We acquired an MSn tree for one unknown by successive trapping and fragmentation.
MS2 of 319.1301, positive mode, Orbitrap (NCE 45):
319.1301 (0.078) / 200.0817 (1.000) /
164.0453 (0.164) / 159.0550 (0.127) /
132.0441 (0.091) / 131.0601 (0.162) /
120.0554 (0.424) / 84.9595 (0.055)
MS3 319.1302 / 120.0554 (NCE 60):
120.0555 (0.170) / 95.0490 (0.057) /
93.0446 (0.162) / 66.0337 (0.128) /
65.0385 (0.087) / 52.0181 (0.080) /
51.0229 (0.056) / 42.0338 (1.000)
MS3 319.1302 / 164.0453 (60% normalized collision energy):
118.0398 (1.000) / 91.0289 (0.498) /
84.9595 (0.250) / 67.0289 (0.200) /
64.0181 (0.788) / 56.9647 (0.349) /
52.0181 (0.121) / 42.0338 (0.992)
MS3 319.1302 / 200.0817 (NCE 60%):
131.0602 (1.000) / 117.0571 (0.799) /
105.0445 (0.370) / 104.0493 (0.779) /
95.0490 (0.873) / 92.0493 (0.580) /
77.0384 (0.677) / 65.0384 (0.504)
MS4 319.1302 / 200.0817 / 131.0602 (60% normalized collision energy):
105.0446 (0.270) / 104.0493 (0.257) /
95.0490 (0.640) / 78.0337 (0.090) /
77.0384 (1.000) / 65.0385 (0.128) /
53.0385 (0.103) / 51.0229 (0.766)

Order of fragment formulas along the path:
C17H15N6O+, minus C11H9N3O gives C6H6N3+
C17H15N6O+, minus C6H5N3 gives C11H10N3O+
Question: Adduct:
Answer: [M+H]+
Question: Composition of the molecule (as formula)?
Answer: C17H14N6O
Question: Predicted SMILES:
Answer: Cc1cc(NC(=O)c2ccc3nccn3n2)n(-c2ccccc2)n1
